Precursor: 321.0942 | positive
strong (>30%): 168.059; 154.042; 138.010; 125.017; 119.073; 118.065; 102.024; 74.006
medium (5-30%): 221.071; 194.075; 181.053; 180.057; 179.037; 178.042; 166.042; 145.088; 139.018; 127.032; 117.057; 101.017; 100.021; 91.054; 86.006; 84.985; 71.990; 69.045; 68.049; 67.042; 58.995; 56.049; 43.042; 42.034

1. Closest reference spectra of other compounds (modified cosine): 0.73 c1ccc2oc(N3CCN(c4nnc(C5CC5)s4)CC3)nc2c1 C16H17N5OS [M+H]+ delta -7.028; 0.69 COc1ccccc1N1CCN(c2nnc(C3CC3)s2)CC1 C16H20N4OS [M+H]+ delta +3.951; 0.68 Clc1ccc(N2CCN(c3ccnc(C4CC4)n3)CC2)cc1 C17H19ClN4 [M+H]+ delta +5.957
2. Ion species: [M+H]+
3. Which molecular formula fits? C15H17ClN4S
4. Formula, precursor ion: C15H18ClN4S+
5. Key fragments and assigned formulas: 168.059 C7H10N3S+; 154.042 C8H9ClN+; 138.010 C7H5ClN+; 125.017 C5H5N2S+; 119.073 C8H9N+; 118.065 C8H8N+; 67.042 C4H5N+; 56.049 C3H6N+
6. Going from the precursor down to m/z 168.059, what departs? C8H8ClN
7. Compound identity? 1-(3-chlorophenyl)-4-(5-cyclopropyl-1,3,4-thiadiazol-2-yl)piperazine
8. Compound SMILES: Clc1cccc(N2CCN(c3nnc(C4CC4)s3)CC2)c1
9. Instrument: Orbitrap ID-X
10. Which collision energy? NCE 60%
